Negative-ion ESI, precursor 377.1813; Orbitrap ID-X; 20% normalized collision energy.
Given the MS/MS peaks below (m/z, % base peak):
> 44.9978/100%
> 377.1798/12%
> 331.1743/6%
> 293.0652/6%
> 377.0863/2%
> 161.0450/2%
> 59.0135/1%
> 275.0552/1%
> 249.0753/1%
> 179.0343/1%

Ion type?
[M+HCOO]-
Exact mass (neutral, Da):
332.1835
Calculated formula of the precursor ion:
C17H29O9-
Major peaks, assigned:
331.1743 C16H27O7-; 44.9978 CHO2-
Composition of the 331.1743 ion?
C16H27O7-
Which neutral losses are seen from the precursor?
CH2O2 (formic acid from the adduct) to 331.1743
Chemical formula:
C16H28O7
Sum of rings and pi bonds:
3
Compound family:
Organooxygen compounds
What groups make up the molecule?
alcohol, glycoside
Molecule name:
(1R,4S,6R)-1,3,3-Trimethyl-2-oxabicyclo[2.2.2]oct-6-yl beta-D-glucopyranoside
Resolved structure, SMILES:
CC1(C)OC2(C)CCC1CC2OC1OC(CO)C(O)C(O)C1O
